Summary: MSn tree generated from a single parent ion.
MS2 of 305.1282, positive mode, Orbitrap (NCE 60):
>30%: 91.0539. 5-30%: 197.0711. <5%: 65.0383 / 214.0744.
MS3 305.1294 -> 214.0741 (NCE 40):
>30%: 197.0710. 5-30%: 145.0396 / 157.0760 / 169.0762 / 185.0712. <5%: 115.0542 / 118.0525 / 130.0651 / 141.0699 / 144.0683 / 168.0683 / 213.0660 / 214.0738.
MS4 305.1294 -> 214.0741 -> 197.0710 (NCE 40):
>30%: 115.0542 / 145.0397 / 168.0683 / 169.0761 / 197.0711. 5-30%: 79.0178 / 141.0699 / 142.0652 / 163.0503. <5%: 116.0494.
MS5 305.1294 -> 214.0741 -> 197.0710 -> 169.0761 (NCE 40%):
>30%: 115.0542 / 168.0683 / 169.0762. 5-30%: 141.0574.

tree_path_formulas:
C19H17N2O2+ -(C7H7)-> C12H10N2O2+ -(HO)-> C12H9N2O+ -(CO)-> C11H9N2+
In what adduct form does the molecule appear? [M+H]+. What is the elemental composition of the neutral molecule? C19H16N2O2. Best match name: yc-1. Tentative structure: c1cccc2c1c(-c1ccc(CO)o1)nn2Cc1ccccc1.
